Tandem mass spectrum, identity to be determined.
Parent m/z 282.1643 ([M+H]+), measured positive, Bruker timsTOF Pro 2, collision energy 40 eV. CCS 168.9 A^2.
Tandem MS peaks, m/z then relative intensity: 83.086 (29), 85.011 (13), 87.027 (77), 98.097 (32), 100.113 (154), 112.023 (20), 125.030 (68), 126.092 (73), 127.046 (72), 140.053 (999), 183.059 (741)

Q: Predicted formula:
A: C14H23N3OS
Q: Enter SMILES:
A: CCc1cnc(CCNC(=O)N2CCCCCC2)s1
